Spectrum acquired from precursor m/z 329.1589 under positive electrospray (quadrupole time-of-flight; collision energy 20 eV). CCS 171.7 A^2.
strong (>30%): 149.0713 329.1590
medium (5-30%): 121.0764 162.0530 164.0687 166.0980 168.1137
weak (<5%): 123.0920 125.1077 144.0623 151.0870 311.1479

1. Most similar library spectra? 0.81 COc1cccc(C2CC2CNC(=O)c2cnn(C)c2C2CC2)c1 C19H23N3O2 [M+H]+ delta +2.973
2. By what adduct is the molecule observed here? [M+H]+
3. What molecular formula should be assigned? C15H19F3N4O
4. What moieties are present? amide; secondary amine; piperidine; pyrrolidine; pyrazole; trifluoromethyl
5. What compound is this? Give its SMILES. Cn1ncc(C2CC2)c1C(=O)NCC12CNCC1(C(F)(F)F)C2
